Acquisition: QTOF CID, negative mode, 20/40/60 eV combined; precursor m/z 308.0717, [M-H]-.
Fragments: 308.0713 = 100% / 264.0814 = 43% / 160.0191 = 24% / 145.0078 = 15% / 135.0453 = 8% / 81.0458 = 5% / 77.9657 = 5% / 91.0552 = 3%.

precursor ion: C13H14N3O4S-
formula: C13H15N3O4S
smiles: c1ccc(C(=O)O)cc1CCNS(=O)(=O)c1ccnn1C
